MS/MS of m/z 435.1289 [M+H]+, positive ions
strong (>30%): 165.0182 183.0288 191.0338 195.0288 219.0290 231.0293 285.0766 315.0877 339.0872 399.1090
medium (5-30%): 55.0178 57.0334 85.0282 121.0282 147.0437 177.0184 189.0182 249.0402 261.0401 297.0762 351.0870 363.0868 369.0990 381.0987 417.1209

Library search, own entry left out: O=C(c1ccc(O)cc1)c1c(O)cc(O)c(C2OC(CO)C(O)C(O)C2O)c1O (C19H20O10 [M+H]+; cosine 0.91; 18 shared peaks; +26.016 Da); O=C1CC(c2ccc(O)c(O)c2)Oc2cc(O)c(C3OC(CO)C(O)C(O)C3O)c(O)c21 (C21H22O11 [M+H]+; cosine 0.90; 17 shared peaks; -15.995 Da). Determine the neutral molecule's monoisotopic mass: 434.1213. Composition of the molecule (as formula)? C21H22O10. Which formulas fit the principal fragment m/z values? 339.0872 C19H15O6+, 195.0288 C9H7O5+, 165.0182 C8H5O4+. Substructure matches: ketone; phenol; alcohol; benzene ring. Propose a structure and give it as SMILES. O=C1CC(c2ccc(O)cc2)Oc2cc(O)c(C3OC(CO)C(O)C(O)C3O)c(O)c21. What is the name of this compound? Naringenin-6-C-glucoside. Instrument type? Orbitrap ID-X, MSn scans merged into one pseudo-MS2. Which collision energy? NCE 15/20/40/60 merged.
